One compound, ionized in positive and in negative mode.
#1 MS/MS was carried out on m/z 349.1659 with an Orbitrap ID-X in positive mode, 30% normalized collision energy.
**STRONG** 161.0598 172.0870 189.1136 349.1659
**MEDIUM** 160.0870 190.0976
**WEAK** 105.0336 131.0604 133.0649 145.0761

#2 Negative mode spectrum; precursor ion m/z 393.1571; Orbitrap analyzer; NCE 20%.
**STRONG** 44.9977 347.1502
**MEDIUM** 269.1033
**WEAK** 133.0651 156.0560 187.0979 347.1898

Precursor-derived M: 348.1586 from 349.1659 as [M+H]+, 348.1589 from 393.1571 as [M+HCOO]-.
1. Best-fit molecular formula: C20H20N4O2
2. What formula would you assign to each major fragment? from the [M+H]+ precursor, 189.1136 C10H13N4+; 172.0870 C10H10N3+; 161.0598 C10H9O2+; 160.0870 C9H10N3+; 133.0649 C9H9O+
3. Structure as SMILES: c1(-c2ncccc2CNC(=O)CCC(=O)c2ccccc2)cnn(C)c1
